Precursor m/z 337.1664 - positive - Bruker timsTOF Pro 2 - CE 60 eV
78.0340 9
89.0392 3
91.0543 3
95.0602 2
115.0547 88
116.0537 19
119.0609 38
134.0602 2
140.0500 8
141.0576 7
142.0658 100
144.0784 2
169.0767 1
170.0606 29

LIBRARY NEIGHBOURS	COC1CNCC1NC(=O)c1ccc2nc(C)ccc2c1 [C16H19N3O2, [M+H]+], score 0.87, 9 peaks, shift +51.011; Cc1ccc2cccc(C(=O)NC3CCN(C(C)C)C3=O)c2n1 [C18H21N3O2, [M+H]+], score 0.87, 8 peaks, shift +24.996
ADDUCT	[M+H]+
FORMULA	C19H20N4O2
FRAGMENTS	170.0606 C11H8NO+; 142.0658 C10H8N+; 119.0609 C7H7N2+
NAME	6-[(4R)-2-(1H-imidazol-2-yl)-4-methoxypyrrolidine-1-carbonyl]-4-methylquinoline
SMILES	COC1CC(c2ncc[nH]2)N(C(=O)c2ccc3nccc(C)c3c2)C1
